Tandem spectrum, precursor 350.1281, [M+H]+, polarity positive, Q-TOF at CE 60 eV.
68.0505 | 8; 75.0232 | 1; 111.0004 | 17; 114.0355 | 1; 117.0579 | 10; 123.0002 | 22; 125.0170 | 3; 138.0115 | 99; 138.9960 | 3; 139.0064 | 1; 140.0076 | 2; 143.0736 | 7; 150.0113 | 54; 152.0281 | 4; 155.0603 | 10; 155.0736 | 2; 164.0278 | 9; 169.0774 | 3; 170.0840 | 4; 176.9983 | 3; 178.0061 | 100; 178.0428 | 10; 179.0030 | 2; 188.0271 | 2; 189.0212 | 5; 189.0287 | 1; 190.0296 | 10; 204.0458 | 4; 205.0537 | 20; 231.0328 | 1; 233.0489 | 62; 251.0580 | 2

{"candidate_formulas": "C12H20FN5O4S (-3.4 ppm), C17H20ClN3O3 (+4.3 ppm), C14H21ClF5NO (-6.8 ppm), C22H20ClNO (-7.2 ppm); 76 CHNOPSFCl formulas within 10 ppm", "formula": "C17H20ClN3O3", "precursor_ion": "C17H21ClN3O3+", "diagnostic_ions": "125.0170 = chlorobenzyl", "rdbe": "9", "smiles": "CCc1[nH]c(-c2ccc(Cl)cc2)nc1C(=O)N(C)C1COCC1O"}
